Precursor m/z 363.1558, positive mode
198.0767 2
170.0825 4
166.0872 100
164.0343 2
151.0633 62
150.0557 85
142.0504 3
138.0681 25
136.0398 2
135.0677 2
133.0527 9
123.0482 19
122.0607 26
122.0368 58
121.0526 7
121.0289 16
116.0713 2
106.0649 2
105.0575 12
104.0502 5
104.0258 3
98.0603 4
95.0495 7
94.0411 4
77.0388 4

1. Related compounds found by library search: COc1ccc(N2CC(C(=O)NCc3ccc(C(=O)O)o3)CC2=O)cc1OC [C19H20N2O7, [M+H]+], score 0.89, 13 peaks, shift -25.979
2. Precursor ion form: [M+H]+
3. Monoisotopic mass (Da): 362.1478
4. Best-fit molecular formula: C18H22N2O6
5. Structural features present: carboxylic acid, amide, lactam, methoxy, benzene ring, pyrrolidine
6. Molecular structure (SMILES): COc1ccc(N2CC(C(=O)N3CCC(C(=O)O)C3)CC2=O)cc1OC
7. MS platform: Bruker timsTOF Pro 2
8. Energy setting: 60 eV
9. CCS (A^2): 188.0
